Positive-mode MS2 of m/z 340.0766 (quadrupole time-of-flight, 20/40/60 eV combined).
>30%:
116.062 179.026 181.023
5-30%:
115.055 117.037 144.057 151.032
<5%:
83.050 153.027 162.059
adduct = [M+H]+
formula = C16H18ClNO3S
groups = amide, alcohol, thioether, benzene ring, furan, aryl chloride
smiles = CC(NC(=O)C1(O)CCSCC1)c1cc2cc(Cl)ccc2o1
